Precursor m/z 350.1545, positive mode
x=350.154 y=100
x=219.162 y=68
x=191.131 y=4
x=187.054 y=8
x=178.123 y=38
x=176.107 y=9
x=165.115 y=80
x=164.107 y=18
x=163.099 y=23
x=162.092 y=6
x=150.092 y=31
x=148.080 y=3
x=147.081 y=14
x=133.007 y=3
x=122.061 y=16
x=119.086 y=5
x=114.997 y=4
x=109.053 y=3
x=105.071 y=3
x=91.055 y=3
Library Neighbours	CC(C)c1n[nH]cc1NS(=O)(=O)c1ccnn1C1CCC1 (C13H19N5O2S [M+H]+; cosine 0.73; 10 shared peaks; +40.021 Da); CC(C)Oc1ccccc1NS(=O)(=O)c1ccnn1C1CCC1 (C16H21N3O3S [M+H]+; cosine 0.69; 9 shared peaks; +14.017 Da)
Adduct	[M+H]+
Candidate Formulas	C25H19NO (+1.6 ppm), C17H23N3O3S (+3.5 ppm), C12H24ClN7OS (+5.9 ppm), C10H20FN9O2S (+7.9 ppm); 58 CHNOPSFCl formulas within 10 ppm
Formula	C17H23N3O3S
Precursor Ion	C17H24N3O3S+
Fragments	165.115 C10H15NO+, 164.107 C10H14NO+, 163.099 C10H13NO+, 150.092 C9H12NO+, 147.081 C10H11O+
Smiles	CC(C)(C)c1cccc(NS(=O)(=O)c2cnn(C3CCC3)c2)c1O
Instrument	Bruker timsTOF Pro 2
Collision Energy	20/40/60 eV combined
